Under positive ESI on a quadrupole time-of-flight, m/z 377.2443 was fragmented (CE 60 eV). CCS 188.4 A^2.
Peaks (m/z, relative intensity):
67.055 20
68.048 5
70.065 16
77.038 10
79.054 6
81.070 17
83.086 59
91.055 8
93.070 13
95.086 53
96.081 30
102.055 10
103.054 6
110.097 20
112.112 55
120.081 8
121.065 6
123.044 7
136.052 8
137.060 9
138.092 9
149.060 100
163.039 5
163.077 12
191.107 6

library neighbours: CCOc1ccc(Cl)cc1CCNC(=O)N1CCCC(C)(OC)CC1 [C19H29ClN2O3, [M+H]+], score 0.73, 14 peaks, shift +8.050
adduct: [M+H]+
neutral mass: 376.2362
formula: C21H32N2O4
fragments: 149.060 C9H9O2+; 112.112 C7H14N+; 83.086 C6H11+
diagnostic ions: 77.038 = phenyl
smiles: c12cc(C(C)(C)CNC(=O)N3CCCC(C)(OC)CC3)ccc1OCCO2
